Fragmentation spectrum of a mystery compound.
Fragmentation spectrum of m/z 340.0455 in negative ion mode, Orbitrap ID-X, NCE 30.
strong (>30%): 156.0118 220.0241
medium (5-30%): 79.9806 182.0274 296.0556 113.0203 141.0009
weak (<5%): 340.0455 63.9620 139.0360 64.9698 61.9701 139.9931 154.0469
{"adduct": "[M-H]-", "formula": "C15H13F2NO4S", "smiles": "CC(NS(=O)(=O)c1cccc(C(=O)O)c1)c1cc(F)ccc1F"}
